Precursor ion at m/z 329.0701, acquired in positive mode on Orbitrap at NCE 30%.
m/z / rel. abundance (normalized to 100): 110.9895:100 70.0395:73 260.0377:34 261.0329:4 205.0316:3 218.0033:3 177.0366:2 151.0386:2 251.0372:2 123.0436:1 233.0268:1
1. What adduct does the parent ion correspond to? [M+H]+
2. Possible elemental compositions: C15H12N4O3S (-0.6 ppm), C10H19Cl2N4O2P (+1.7 ppm), C10H13ClN8OS (+2.0 ppm); 48 CHNOPSFCl formulas within 5 ppm
3. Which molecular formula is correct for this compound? C15H12N4O3S
4. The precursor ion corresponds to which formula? C15H13N4O3S+
5. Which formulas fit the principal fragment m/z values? 260.0377 C13H10NO3S+; 110.9895 C5H3OS+; 70.0395 C2H4N3+
6. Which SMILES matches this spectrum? COc1cc(C=Nn2cnnc2)ccc1OC(=O)c1cccs1
